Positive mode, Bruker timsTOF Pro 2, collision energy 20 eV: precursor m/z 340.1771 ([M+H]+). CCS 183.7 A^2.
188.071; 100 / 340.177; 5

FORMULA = C18H21N5O2
FRAGMENTS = 188.071 C11H10NO2+
SMILES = CC(=O)N1CCc2cc(C(=O)N3CCCC(n4cncn4)C3)ccc21
